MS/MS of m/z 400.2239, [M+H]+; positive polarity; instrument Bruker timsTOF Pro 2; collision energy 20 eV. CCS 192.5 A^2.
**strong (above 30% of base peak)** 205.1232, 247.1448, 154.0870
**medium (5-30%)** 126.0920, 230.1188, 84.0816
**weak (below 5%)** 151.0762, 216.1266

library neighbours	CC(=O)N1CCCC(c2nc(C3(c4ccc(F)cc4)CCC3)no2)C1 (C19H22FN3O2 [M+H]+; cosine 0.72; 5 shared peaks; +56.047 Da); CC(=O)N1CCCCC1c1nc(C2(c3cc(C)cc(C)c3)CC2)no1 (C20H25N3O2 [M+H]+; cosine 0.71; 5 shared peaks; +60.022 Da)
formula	C22H29N3O4
fragments	247.1448 C14H19N2O2+, 205.1232 C13H17O2+, 151.0762 C9H11O2+, 126.0920 C7H12NO+, 84.0816 C5H10N+
smiles	COc1ccc(C2(c3noc(C4CCCCN4C(C)=O)n3)CCCC2)cc1OC
